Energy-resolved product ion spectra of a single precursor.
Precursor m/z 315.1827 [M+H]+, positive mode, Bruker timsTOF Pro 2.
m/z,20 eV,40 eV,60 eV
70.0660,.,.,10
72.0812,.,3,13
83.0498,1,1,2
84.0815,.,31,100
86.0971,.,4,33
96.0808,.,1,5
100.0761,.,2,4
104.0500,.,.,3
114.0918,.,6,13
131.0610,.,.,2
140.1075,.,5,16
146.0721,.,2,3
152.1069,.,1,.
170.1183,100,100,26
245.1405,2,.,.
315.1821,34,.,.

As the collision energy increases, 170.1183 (C9H16NO2+) gives way to 84.0815 (C5H10N+) as the dominant ion.
{"fragments": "170.1183 C9H16NO2+, 140.1075 C8H14NO+, 114.0918 C6H12NO+, 86.0971 C5H12N+, 84.0815 C5H10N+, 72.0812 C4H10N+", "formula": "C17H22N4O2", "smiles": "CC1CN(Cc2ncnn2-c2ccccc2)CC2(CCOC2)O1"}
